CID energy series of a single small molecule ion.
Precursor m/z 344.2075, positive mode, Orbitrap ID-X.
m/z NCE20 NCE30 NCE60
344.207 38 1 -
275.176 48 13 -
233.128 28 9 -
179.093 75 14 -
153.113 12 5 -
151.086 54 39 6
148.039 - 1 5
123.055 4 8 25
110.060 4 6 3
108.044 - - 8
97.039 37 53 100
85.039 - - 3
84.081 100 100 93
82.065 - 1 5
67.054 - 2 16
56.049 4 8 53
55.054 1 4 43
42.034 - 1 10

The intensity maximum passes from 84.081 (C5H10N+) at low energy to 97.039 (C4H5N2O+) at high energy.
Question: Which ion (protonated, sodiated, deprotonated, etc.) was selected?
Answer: [M+H]+
Question: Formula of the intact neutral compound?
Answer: C18H25N5O2
Question: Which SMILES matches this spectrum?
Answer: CCCCOc1ccc(NC(=O)N2CCC(n3ccnn3)CC2)cc1
